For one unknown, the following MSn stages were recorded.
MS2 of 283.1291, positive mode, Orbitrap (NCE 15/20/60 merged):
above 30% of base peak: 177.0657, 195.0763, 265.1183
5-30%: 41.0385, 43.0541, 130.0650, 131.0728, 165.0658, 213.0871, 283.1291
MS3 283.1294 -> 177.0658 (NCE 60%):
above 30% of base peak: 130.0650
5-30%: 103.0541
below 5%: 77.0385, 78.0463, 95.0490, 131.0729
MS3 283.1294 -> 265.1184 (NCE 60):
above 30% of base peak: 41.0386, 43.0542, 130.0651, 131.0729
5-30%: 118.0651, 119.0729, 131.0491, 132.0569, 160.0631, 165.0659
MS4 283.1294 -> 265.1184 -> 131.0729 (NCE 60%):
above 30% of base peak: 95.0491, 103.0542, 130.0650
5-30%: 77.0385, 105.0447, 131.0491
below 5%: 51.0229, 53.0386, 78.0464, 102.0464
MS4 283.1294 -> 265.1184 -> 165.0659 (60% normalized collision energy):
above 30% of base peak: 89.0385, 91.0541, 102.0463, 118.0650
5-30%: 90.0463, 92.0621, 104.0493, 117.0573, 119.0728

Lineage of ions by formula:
C13H19N2O5+ -(C4H10O3)-> C9H9N2O2+
C13H19N2O5+ -(H2O)-> C13H17N2O4+ -(C4H8NO4)-> C9H9N+
C13H19N2O5+ -(H2O)-> C13H17N2O4+ -(C5H8O2)-> C8H9N2O2+
Precursor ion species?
[M+H]+
Formula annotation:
C13H18N2O5
Propose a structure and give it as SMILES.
CC(C)C(=O)NC(CO)C(O)c1ccc([N+](=O)[O-])cc1
State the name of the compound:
Corynecin III
